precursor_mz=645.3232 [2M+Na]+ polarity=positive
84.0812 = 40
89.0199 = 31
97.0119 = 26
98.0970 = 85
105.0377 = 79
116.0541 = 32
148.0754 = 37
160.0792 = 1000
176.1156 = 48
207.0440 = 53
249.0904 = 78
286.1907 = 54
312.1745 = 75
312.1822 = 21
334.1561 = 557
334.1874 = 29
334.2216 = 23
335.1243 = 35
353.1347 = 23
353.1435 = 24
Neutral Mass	311.1667
Formula	C15H25N3O2S
Smiles	CC1(C)CN(Cc2noc(C3CCCCC3)n2)CCS1=O
Name	4-[(5-cyclohexyl-1,2,4-oxadiazol-3-yl)methyl]-2,2-dimethyl-1lambda4-thiomorpholin-1-one
Instrument	Bruker timsTOF Pro 2
Collision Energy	60 eV
Ccs	241.9
